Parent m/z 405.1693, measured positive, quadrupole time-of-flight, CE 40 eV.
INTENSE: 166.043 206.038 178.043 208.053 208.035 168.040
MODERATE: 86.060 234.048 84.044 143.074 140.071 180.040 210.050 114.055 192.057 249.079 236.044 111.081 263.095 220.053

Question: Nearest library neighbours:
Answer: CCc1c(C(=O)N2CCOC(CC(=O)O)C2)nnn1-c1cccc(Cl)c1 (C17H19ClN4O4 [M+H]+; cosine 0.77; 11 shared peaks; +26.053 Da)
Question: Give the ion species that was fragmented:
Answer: [M+H]+
Question: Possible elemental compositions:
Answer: C13H25ClN10OS (-0.4 ppm), C20H25ClN4O3 (+1.2 ppm), C18H24N6O3S (-2.6 ppm); 141 CHNOPSFCl formulas within 10 ppm
Question: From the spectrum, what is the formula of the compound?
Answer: C20H25ClN4O3
Question: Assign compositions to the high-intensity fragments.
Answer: 140.071 C7H10NO2+; 114.055 C5H8NO2+; 111.081 C7H11O+; 86.060 C4H8NO+; 84.044 C4H6NO+
Question: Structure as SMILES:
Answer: c1cc(Cl)cc(-n2nnc(C(=O)N3CCOCC3CC3CCCO3)c2CC)c1
Question: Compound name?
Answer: 4-[1-(3-chlorophenyl)-5-ethyl-1H-1,2,3-triazole-4-carbonyl]-3-[(oxolan-2-yl)methyl]morpholine
